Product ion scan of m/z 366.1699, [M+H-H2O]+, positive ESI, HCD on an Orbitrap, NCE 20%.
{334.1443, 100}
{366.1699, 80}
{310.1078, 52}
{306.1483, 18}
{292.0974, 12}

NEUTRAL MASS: 383.1733
CANDIDATE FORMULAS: C22H25NO5 (-0.2 ppm), C14H29N3O7S (+1.5 ppm), C19H26FNO6 (-3.2 ppm), C15H22FN7O4 (+3.8 ppm), C13H24F3N7OS (+4.4 ppm); 32 CHNOPSFCl formulas within 5 ppm
FORMULA: C22H25NO5
PRECURSOR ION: C22H24NO4+
FRAGMENTS: 334.1443 C21H20NO3+; 310.1078 C18H16NO4+; 306.1483 C20H20NO2+; 292.0974 C18H14NO3+
SMILES: COc1ccc(C2(O)c3c(ccc(CC=C(C)C)c3O)NC(=O)C2OC)cc1
NAME: peniprequinolone
MAIN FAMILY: Trichocomaceae
